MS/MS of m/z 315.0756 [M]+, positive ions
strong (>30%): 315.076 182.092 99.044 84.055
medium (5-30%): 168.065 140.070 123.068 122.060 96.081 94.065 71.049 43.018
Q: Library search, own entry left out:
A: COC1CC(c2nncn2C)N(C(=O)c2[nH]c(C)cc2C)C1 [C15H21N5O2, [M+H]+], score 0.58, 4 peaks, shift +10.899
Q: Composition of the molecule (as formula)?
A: C11H15N4O5S+
Q: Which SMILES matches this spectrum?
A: C[n+]1ccn(CC2(C)C(C(=O)O)N3C(=O)CC3S2(=O)=O)n1
Q: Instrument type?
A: Orbitrap ID-X
Q: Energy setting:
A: merged NCE 20/30/60
